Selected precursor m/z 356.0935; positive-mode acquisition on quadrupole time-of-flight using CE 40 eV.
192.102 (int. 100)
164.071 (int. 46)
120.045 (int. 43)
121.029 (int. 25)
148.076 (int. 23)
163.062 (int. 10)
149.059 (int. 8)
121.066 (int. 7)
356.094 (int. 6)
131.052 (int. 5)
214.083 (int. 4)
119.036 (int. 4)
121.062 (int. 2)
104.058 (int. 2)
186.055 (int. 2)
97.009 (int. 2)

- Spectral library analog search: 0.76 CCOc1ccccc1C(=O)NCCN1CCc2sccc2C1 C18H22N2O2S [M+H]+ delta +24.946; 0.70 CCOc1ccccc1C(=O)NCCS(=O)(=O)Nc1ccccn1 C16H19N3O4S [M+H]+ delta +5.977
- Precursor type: [M+Na]+
- Calculate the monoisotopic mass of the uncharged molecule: 333.1035
- Which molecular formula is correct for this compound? C17H19NO4S
- Product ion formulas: 192.102 C11H14NO2+, 164.071 C9H10NO2+, 148.076 C9H10NO+, 121.029 C7H5O2+, 120.045 C7H6NO+
- Name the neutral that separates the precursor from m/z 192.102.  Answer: C6H5NaO2S
- Groups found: amide; sulfone; benzene ring
- Canonical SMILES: CCOc1ccccc1C(=O)NCCS(=O)(=O)c1ccccc1
- Exam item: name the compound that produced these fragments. N-[2-(benzenesulfonyl)ethyl]-2-ethoxybenzamide
